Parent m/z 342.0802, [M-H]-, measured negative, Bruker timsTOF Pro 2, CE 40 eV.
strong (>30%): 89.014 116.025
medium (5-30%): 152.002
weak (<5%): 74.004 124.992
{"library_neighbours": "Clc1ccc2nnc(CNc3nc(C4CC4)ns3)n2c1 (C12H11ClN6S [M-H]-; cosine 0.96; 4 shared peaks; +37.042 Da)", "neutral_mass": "343.0870", "candidate_formulas": "C13H18ClN5O2S (+1.5 ppm), C13H17F4NO3S (+2.8 ppm), C12H23Cl2N3O2S (-3.9 ppm), C22H9N5 (+4.9 ppm); 85 CHNOPSFCl formulas within 10 ppm", "formula": "C13H18ClN5O2S", "fragments": "152.002 C6H3ClN3-; 116.025 C6H2N3-", "name": "N-({6-chloro-[1,2,4]triazolo[4,3-a]pyridin-3-yl}methyl)azepane-1-sulfonamide", "smiles": "O=S(=O)(NCc1nnc2ccc(Cl)cn12)N1CCCCCC1"}
